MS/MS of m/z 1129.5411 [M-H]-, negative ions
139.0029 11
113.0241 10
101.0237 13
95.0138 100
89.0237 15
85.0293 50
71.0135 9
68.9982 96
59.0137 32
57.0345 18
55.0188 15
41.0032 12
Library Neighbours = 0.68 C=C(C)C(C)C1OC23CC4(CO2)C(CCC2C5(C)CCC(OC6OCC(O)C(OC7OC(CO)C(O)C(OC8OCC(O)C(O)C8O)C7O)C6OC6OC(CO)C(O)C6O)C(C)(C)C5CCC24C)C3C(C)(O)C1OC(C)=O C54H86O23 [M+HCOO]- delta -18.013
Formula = C55H86O24
Np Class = Terpenoids; Triterpenoids; Oleanane triterpenoids
Smiles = CC=C(C)C(=O)OC1C(OC(C)=O)C2(CO)C(O)CC3(C)C(=CCC4C5(C)CCC(OC6OC(C(=O)O)C(OC7OC(CO)C(O)C(O)C7O)C(O)C6OC6OC(CO)C(O)C(O)C6O)C(C)(CO)C5CCC43C)C2CC1(C)C
Name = beta-Escin
Main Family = Sapindaceae
Instrument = Orbitrap ID-X, MSn scans merged into one pseudo-MS2
Collision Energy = merged NCE 20/30/40/60
